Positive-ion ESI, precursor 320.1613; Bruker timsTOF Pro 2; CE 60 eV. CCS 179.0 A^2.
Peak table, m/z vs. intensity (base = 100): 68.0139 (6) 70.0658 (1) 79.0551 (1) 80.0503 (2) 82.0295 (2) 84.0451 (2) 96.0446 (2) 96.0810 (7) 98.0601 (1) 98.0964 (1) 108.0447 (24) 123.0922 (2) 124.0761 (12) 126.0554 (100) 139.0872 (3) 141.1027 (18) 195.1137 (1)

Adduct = [M+H]+
Formula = C16H21N3O4
Smiles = C1CCN(C(=O)CCn2c(C)cc(O)cc2=O)C2CNC(=O)C12
